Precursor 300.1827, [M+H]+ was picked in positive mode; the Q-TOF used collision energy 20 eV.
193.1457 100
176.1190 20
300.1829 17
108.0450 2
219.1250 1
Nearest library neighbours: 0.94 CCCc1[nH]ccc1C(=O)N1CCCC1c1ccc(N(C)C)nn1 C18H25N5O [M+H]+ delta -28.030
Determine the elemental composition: C16H21N5O
Sum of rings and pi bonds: 9
Write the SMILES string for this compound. Cc1c[nH]cc1C(=O)N1CCCC1c1ccc(N(C)C)nn1
